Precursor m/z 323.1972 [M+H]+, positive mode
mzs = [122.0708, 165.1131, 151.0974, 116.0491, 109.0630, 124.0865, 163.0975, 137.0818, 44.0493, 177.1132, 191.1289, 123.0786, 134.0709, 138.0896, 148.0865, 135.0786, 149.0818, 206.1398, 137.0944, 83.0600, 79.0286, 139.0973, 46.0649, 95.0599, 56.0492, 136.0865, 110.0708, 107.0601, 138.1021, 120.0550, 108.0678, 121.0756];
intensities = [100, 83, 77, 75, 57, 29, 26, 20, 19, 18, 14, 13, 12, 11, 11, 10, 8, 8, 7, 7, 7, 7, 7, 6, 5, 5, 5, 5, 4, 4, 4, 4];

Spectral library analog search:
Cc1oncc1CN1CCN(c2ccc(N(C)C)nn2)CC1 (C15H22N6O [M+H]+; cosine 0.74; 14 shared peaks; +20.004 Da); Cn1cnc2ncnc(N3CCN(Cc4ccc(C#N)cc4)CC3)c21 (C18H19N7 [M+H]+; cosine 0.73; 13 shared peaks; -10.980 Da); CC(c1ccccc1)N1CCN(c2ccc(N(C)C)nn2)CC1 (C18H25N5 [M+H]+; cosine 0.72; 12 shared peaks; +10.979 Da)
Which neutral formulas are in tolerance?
C14H27FN2O5 (-1.5 ppm), C18H22N6 (-2.1 ppm), C15H28F2N2OS (+2.7 ppm), C15H31O5P (-3.1 ppm), C15H31FN2S2 (-4.2 ppm); 12 CHNOPSFCl formulas within 5 ppm
Deduce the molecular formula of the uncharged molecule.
C18H22N6
Ion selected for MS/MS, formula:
C18H23N6+
Q: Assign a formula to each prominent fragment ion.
165.1131 C8H13N4+, 163.0975 C8H11N4+, 151.0974 C7H11N4+, 137.0818 C6H9N4+, 124.0865 C6H10N3+, 122.0708 C6H8N3+, 116.0491 C8H6N+, 109.0630 C5H7N3+
Enter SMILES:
c1cc(N(C)C)nnc1N1CCN(Cc2ccc(C#N)cc2)CC1
Any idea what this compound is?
4-({4-[6-(dimethylamino)pyridazin-3-yl]piperazin-1-yl}methyl)benzonitrile
Instrument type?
Orbitrap ID-X
Energy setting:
NCE 60%
